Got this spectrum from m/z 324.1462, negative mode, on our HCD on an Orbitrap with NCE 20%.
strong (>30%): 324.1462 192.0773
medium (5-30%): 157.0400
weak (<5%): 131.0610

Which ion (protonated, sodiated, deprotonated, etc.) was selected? [M-H]-
Chemical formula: C17H19N5O2
Give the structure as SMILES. C1CC(c2cc(NC(=O)Cc3ccc4cn[nH]c4c3)n[nH]2)CCO1
